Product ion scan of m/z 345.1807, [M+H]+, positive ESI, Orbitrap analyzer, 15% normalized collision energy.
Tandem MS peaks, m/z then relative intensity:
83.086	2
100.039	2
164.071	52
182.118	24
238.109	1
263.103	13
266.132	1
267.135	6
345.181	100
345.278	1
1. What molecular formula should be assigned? C19H24N2O4
2. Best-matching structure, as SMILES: CC(NC(=O)C1CC(=O)N(c2ccc3c(c2)OCCO3)C1)C1CCC1
